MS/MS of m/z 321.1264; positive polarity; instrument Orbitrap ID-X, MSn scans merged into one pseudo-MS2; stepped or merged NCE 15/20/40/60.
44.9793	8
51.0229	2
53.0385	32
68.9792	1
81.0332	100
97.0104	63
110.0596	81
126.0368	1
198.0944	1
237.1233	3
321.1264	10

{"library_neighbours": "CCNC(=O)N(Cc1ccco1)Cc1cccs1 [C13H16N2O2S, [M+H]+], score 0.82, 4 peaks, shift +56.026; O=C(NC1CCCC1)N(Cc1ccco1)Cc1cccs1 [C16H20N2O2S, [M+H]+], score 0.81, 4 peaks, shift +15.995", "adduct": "[M+H]+", "formula": "C16H20N2O3S", "rdbe": "8", "smiles": "O=C(NC1CCOCC1)N(Cc1ccoc1)Cc1cccs1"}
